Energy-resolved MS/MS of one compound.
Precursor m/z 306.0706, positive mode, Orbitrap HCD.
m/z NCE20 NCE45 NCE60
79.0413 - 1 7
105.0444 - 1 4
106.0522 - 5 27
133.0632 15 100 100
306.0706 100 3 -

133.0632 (C7H7N3+) becomes the base peak at high energy, while 306.0706 (C14H13FN3O2S+) holds that role at low energy.
Fragmented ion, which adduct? [M+H]+. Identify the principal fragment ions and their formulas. 133.0632 C7H7N3+. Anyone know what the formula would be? C14H12FN3O2S. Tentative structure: c1cn2nccc2cc1NS(=O)(=O)c1ccc(F)cc1C.
